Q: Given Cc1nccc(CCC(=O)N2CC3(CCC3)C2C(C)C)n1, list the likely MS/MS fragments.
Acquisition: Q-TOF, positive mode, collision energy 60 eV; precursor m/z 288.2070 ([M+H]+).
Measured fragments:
strong (>30%): 121.076 [C7H9N2+]
medium (5-30%): 93.045 [C5H5N2+] 80.049 [C5H6N+]
weak (<5%): 94.065 [C6H8N+] 149.072 [C8H9N2O+] 93.057 [C6H7N+] 81.070 [C6H9+] 69.044
